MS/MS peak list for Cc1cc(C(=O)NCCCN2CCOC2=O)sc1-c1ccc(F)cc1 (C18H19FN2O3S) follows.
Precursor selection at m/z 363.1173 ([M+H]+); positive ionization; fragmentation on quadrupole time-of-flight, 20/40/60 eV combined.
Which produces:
Tall, >30%: m/z 127.0871 [C6H11N2O+]
Medium, 5-30%: m/z 147.0610 219.0280 [C12H8FOS+]
Short, <5%: m/z 84.0807 [C5H10N+]
